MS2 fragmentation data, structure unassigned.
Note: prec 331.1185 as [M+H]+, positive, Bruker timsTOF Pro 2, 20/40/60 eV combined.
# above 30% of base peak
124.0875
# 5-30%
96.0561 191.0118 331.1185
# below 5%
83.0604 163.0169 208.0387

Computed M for [M+H]+: 331.1185 - 1.0073 = 330.1112
10 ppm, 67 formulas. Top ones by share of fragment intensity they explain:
C9H12F2N10O2 -0.2 ppm, 100%
C14H15ClN8 +1.2 ppm, 100%
C19H14N4O2 -1.4 ppm, 100%
C14H14F4N4O +2.6 ppm, 100%
C12H14N10S -3.4 ppm, 100%
Both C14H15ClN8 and C14H14F4N4O rationalize the MS/MS pattern to the same extent, and the correct formula is C14H14F4N4O (+2.6 ppm, RDBE 8).
Main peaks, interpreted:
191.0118 C8H3F4O+, loss of C6H12N4
163.0169 C7H3F4+, loss of C7H12N4O
124.0875 C6H10N3+, loss of C8H5F4NO
96.0561 C4H6N3+, loss of C10H9F4NO
Candidate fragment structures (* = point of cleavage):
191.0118 *C(=O)c1cc(C(F)(F)F)ccc1F
163.0169 *c1cc(C(F)(F)F)ccc1F
124.0875 *C(CC)c1nc(C)n[nH]1
96.0561 *C(*)c1nc(C)n[nH]1
The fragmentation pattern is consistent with CCC(NC(=O)c1cc(C(F)(F)F)ccc1F)c1nc(C)n[nH]1, formula C14H14F4N4O.
